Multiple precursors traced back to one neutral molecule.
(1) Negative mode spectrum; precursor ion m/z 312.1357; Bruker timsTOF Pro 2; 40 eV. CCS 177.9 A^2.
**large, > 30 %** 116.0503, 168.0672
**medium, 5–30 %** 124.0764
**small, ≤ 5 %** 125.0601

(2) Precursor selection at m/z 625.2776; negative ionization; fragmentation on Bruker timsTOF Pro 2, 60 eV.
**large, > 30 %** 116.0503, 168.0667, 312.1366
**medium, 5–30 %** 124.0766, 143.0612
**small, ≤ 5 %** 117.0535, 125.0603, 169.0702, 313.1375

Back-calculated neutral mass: 313.1430 from 312.1357 as [M-H]-; 313.1424 from 625.2776 as [2M-H]-.
Elemental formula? C17H19N3O3
Note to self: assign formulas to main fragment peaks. from the [M-H]- precursor, 168.0672 C8H10NO3-, 124.0764 C7H10NO-
SMILES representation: O=C(NC1CCC(C(=O)O)CC1)c1ccnn1-c1ccccc1
